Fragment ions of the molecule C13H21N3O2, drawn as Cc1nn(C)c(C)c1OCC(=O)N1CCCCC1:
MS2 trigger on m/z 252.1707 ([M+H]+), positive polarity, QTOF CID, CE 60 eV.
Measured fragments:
70.0659 / 11 C4H8N+
82.0658 / 14 C5H8N+
84.0814 / 100 C5H10N+
86.0609 / 3 C4H8NO+
94.0655 / 3 C6H8N+
95.0607 / 5 C5H7N2+
96.0813 / 4 C6H10N+
97.0766 / 15 C5H9N2+
98.0605 / 3 C5H8NO+
98.0969 / 84 C6H12N+
107.0620 / 3 C6H7N2+
109.0760 / 10 C6H9N2+
110.0842 / 6 C6H10N2+
111.0926 / 8 C6H11N2+
112.0772 / 7 C6H10NO+
125.0710 / 8 C6H9N2O+
126.0795 / 6 C6H10N2O+
126.0905 / 5 C7H12NO+
127.0874 / 24 C6H11N2O+
139.0863 / 8 C7H11N2O+
CCS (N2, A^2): 160.4
